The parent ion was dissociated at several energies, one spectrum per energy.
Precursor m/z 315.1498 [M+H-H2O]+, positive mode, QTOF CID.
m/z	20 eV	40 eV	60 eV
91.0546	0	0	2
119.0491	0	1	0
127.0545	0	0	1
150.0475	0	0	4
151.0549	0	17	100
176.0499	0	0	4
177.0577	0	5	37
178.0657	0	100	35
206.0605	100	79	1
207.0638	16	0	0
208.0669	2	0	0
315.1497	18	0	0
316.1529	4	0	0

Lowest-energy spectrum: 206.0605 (C14H8NO+) on top. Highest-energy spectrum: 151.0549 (C12H7+) on top.
What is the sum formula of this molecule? C21H20N2O2. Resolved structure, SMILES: N#Cc1ccccc1-c1ccccc1C(=O)N1CCC(O)(C2CC2)C1. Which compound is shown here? 2'-(3-cyclopropyl-3-hydroxypyrrolidine-1-carbonyl)-[1,1'-biphenyl]-2-carbonitrile.
